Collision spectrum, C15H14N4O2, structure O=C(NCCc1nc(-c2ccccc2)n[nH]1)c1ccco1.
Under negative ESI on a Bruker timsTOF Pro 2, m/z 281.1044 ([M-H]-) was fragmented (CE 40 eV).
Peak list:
large, over 30%: 158.073 [C9H8N3-]
medium, 5 to 30%: 115.043, 213.079 [C11H9N4O-], 170.072 [C10H8N3-]
small, up to 5%: 130.066
Ion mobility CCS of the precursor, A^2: 168.8
